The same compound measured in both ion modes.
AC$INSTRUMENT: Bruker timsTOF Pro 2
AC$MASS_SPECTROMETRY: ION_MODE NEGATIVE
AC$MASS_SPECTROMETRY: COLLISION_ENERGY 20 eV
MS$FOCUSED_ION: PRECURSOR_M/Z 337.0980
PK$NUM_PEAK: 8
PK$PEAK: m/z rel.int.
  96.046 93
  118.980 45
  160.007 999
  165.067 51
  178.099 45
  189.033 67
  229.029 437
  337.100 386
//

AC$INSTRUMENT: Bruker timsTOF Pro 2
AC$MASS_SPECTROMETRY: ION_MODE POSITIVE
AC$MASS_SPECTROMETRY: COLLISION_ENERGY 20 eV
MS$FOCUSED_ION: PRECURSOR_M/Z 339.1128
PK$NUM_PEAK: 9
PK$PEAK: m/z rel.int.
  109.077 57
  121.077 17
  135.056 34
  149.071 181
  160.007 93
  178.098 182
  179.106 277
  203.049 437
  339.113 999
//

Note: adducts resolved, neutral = 338.1053 from 337.0980 as [M-H]-; 338.1055 from 339.1128 as [M+H]+.
1. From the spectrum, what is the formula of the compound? C14H18N4O4S
2. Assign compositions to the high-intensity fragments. from the [M+H]+ precursor, 203.049 C7H11N2O3S+, 178.098 C9H12N3O+, 160.007 C5H6NO3S+, 149.071 C8H9N2O+, 109.077 C6H9N2+
3. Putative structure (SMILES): Cc1ccc(NC(=O)CN(C)S(=O)(=O)c2c(C)noc2C)nc1
